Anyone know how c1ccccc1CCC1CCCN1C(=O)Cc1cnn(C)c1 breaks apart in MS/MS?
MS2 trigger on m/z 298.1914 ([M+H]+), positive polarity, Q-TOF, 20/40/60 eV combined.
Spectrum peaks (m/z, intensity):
mz = 91.055; 95.061; 115.055; 117.071; 123.056; 131.086; 176.144; 298.192
int = 31; 49; 5; 14; 18; 2; 26; 100
assignment = C7H7+; C5H7N2+; C9H7+; C9H9+; C6H7N2O+; C10H11+; C12H18N+; C18H24N3O+
